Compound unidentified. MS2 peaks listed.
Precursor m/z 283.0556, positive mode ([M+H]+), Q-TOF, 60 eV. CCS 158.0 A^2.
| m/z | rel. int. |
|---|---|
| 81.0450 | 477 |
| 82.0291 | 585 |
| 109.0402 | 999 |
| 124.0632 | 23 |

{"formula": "C12H11FN2O3S", "name": "2-fluoro-N-(6-methoxypyridin-3-yl)benzene-1-sulfonamide", "smiles": "COc1ccc(NS(=O)(=O)c2ccccc2F)cn1"}
